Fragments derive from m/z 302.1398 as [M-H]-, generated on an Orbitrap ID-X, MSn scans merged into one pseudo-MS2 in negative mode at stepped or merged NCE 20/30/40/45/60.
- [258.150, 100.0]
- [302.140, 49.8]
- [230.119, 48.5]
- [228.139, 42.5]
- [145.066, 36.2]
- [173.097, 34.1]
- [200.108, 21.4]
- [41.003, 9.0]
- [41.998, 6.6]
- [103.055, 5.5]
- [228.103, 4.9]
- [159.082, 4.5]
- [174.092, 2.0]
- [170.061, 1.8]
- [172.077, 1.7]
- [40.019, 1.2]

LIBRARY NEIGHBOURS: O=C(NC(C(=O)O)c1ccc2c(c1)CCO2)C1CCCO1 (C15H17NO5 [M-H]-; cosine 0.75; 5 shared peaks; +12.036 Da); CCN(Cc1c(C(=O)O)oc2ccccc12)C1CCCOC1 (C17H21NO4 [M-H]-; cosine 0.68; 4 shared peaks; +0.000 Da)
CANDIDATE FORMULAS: C17H21NO4 (+0.1 ppm), C10H21N7O2S (-2.2 ppm), C14H22FNO5 (-3.7 ppm), C18H22FNS (+4.5 ppm); 13 CHNOPSFCl formulas within 5 ppm
FORMULA: C17H21NO4
SMILES: O=C(NC1(C(=O)O)CCOCC1)c1ccc(C2CCC2)cc1
